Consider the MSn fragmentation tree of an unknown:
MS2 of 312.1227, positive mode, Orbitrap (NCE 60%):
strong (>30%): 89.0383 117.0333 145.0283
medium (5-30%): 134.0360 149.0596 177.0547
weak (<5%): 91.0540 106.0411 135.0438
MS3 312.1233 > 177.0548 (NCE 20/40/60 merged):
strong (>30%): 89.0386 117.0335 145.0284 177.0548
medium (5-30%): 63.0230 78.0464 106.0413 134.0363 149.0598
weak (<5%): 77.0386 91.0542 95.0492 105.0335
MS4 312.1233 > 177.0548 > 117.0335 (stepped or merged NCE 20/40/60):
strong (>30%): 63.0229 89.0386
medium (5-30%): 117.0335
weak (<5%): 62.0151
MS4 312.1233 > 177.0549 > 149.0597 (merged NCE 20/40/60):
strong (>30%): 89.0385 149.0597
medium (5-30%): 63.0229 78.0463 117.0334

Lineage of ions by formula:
C18H18NO4+ -(C8H9NO)-> C10H9O3+ -(C2H4O2)-> C8H5O+
C18H18NO4+ -(C8H9NO)-> C10H9O3+ -(CO)-> C9H9O2+
{"adduct": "[M+H-H2O]+", "formula": "C18H19NO5", "name": "N-trans-Feruloyloctopamine", "smiles": "COc1cc(C=CC(=O)NCC(O)c2ccc(O)cc2)ccc1O"}
